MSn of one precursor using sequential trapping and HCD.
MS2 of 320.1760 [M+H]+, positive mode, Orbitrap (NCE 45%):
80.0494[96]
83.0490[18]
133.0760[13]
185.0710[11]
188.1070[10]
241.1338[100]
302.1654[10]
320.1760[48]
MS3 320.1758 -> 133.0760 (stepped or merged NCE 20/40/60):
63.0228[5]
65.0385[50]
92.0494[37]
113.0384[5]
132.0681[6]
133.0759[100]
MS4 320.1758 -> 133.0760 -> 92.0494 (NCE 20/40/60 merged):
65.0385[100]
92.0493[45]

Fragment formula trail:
C20H22N3O+ -(C12H13NO)-> C8H9N2+ -(C2H3N)-> C6H6N+
FORMULA: C20H21N3O
SMILES: CC1(C)CC(=O)C2=C(C1)Nc1ccccc1NC2c1ccccn1
